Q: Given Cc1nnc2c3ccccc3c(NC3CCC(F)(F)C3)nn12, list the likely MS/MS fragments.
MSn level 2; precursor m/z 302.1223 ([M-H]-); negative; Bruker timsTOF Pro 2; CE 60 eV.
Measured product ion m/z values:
strong (>30%): 114.0343 139.0307 140.0390 183.0680 [C10H7N4-]
medium (5-30%): 91.0302 102.0356 113.0269 128.0395 154.0534 155.0624 166.0416 [C10H4N3-] 182.0597 [C10H6N4-] 208.0619 [C11H6N5-] 217.0638 218.0722
Collision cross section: 168.1
